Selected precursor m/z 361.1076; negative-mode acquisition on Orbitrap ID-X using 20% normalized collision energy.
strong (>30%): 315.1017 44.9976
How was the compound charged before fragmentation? [M+HCOO]-
Which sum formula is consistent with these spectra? C16H17ClN4O
Fragmentation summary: 315.1017 C16H16ClN4O-
Which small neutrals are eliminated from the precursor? CH2O2 (formic acid from the adduct) to 315.1017
How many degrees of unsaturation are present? 10
SMILES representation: n1ccc(NC2CCN(C(=O)c3ccccc3Cl)CC2)nc1
